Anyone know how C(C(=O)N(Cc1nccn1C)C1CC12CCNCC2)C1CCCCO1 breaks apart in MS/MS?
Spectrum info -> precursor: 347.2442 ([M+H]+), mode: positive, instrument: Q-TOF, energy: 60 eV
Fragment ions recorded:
big peaks (30-100%): 95.0608 [C5H7N2+]
mid-size peaks (5-30%): 83.0607 [C4H7N2+] 85.0647 [C5H9O+] 110.0971 [C7H12N+] 127.0362
small peaks (0-5%): 81.0695 [C6H9+] 96.0811 [C6H10N+] 108.0812 [C7H10N+] 122.0973 [C8H12N+]
